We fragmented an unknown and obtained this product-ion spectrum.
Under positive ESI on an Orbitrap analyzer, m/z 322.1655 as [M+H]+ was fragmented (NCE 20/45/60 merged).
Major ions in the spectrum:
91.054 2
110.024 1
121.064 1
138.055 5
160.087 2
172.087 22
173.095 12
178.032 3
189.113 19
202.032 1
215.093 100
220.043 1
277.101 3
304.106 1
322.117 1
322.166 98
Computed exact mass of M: 321.1590. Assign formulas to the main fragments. 215.093 C11H11N4O+; 189.113 C10H13N4+; 172.087 C10H10N3+. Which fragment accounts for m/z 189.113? C10H13N4+. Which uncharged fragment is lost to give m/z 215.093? C7H9N. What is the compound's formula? C18H19N5O. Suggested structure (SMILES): Cc1ccccc1NC(=O)NCc1cc(-c2ccncc2)nn1C.
